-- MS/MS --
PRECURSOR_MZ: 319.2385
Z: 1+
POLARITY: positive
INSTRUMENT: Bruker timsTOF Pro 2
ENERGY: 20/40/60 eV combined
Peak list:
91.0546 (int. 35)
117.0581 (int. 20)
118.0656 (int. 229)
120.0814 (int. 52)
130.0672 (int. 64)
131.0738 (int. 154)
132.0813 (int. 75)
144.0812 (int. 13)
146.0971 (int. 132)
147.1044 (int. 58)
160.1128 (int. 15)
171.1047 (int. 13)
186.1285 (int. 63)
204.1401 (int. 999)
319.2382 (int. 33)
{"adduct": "[M+H]+", "formula": "C19H30N2O2", "fragments": "204.1401 C13H18NO+, 131.0738 C9H9N+, 118.0656 C8H8N+", "diagnostic_ions": "91.0546 = benzyl/tropylium", "smiles": "CC1CN(c2ccccc2CNC2CCCC2CO)CC(C)O1", "name": "[2-({[2-(2,6-dimethylmorpholin-4-yl)phenyl]methyl}amino)cyclopentyl]methanol"}
